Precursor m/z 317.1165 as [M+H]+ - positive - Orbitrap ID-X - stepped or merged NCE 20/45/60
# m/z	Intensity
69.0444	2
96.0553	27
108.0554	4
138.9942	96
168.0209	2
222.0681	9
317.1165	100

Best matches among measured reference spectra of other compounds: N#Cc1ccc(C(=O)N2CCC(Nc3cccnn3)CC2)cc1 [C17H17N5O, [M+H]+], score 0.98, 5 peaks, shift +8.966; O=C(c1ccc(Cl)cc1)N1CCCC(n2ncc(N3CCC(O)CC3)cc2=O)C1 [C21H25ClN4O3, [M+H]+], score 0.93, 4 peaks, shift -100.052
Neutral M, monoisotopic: 316.1091
What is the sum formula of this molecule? C16H17ClN4O
Structural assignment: O=C(c1ccccc1Cl)N1CCC(Nc2ccncn2)CC1
